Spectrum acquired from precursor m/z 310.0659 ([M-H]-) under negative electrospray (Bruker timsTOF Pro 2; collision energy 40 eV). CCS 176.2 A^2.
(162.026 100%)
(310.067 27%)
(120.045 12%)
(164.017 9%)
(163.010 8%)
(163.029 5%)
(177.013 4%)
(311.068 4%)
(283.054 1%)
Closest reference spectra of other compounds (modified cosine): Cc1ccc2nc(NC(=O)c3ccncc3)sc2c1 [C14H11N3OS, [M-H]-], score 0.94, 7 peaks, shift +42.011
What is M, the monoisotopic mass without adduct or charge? 311.0728
What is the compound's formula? C16H13N3O2S
Interpreted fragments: 177.013 C8H5N2OS-; 162.026 C8H6N2S-; 120.045 C7H6NO-
What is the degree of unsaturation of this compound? 12
Detected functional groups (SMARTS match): amide; benzene ring; thiazole
Compound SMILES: Cc1ccc2nc(NC(=O)c3ccc(C(N)=O)cc3)sc2c1
